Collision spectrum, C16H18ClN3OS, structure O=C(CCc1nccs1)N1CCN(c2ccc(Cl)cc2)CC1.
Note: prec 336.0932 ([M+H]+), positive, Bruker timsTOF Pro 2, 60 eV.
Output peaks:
Dominant, over 30%: 112.0219 [C5H6NS+]; 98.0062 [C4H4NS+] | Intermediate, 5 to 30%: 140.0170 [C6H6NOS+] | Minor, up to 5%: 119.0730 [C8H9N+]
